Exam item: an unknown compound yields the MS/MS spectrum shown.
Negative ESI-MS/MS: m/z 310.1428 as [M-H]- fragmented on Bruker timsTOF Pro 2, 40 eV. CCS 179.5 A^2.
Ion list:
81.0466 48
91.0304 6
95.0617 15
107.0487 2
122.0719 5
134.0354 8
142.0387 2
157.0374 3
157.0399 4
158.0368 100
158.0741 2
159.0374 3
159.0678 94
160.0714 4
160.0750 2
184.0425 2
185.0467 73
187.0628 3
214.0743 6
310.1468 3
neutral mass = 311.1495
precursor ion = C15H16N7O-
fragments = 95.0617 C5H7N2-; 91.0304 C5H3N2-; 81.0466 C4H5N2-
formula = C15H17N7O
rdbe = 11
groups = urea; pyridine; pyrazole
smiles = CN(Cc1cnn(C)c1)C(=O)Nc1ccc(-n2cccn2)nc1
